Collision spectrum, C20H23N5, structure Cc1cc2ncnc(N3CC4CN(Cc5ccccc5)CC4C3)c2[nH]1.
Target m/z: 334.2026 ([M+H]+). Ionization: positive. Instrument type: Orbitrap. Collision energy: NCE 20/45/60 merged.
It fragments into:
91.0538 10 C7H7+
120.0804 3 C8H10N+
128.1065 4
134.0709 30 C7H8N3+
199.0977 7 C11H11N4+
201.1134 9 C11H13N4+
334.2024 100 C20H24N5+
